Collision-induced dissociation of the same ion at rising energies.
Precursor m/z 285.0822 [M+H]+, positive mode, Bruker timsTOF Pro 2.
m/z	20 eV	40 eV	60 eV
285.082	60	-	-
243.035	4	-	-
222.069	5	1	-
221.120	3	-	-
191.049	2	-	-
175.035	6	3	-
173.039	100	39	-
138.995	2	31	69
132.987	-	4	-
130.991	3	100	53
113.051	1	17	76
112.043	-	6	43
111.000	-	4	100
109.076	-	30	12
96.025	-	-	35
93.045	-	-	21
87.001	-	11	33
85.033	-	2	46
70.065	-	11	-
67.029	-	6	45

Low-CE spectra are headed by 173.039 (C6H9N2O2S+); high-CE spectra are headed by 111.000 (C4H3N2S+).
Question: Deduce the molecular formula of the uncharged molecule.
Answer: C11H13FN4O2S
Question: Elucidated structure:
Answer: CC(C)n1cnc(S(=O)(=O)Nc2ncccc2F)c1
